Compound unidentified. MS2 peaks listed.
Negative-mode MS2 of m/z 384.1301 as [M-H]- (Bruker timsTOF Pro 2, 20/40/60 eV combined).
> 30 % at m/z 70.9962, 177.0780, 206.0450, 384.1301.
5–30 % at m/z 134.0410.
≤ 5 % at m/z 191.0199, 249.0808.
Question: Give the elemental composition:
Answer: C19H20FN5OS
Question: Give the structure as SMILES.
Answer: Cc1nc(Cc2ccc(F)cc2)sc1C(=O)NCc1ccnc(N(C)C)n1
